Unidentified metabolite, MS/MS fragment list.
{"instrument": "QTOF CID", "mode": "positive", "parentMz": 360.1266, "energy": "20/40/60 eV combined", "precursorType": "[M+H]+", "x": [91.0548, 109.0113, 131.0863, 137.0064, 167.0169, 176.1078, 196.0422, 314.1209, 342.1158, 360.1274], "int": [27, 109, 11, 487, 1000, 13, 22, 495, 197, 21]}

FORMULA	C19H21NO4S
SMILES	CCC(CNC(=O)c1cc2c(s1)CCOC2)(C(=O)O)c1ccccc1
